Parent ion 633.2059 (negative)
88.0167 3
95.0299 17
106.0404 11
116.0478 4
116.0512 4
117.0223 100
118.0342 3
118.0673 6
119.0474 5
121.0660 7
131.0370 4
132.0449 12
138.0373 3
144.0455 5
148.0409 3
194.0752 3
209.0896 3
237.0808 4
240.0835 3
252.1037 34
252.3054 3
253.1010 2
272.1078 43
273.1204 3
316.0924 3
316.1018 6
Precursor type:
[2M-H]-
Based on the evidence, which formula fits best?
C17H16FNO4
Hydrogen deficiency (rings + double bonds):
10
SMILES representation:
COc1ccccc1CCNC(=O)c1ccc(C(=O)O)cc1F
Identity:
3-fluoro-4-{[2-(2-methoxyphenyl)ethyl]carbamoyl}benzoic acid
Instrument:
Bruker timsTOF Pro 2
Energy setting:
60 eV
CCS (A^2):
254.0
